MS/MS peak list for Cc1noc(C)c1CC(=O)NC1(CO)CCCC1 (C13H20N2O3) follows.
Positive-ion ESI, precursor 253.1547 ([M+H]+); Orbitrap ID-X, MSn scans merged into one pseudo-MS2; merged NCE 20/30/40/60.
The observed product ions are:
mz,intensity,formula
43.018,16,C2H3O+
44.013,9,CH2NO+
68.049,39,C4H6N+
69.033,7,C4H5O+
70.065,10,C4H8N+
79.054,9,C6H7+
81.070,22,C6H9+
98.096,13,C6H12N+
110.060,43,C6H8NO+
138.055,10,C7H8NO2+
155.082,100,C7H11N2O2+
253.155,12,C13H21N2O3+
